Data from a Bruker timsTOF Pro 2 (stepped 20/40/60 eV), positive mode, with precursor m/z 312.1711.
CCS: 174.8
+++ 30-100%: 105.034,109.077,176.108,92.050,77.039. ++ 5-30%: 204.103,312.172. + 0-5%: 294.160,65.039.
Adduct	[M+H]+
Formula	C18H21N3O2
Smiles	CC(C)C(NC(=O)c1ccccc1)C(=O)NCc1ccccn1
Name	3-methyl-2-(phenylformamido)-N-[(pyridin-2-yl)methyl]butanamide
